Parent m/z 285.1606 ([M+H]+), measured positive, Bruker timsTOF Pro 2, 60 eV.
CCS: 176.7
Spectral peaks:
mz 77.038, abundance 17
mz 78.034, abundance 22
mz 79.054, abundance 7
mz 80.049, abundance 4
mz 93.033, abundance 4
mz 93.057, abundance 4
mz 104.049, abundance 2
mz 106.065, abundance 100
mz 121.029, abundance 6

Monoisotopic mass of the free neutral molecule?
284.1525
Molecular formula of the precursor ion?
C17H21N2O2+
Product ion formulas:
121.029 C7H5O2+, 106.065 C7H8N+, 79.054 C6H7+, 78.034 C5H4N+, 77.038 C6H5+
Neutral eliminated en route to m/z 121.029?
C10H16N2
Molecular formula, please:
C17H20N2O2
Report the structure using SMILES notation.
CC(C)Oc1ccc(C(=O)NCCc2cccnc2)cc1
